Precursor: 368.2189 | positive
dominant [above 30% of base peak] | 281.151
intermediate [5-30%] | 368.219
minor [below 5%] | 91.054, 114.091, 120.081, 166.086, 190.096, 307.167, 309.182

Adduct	[M+H]+
Formula	C19H25N7O
Smiles	Cn1ncc2c(NCc3ccccc3)nc(N3CCN(CCO)CC3)nc21
Instrument	Orbitrap ID-X
Collision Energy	NCE 30
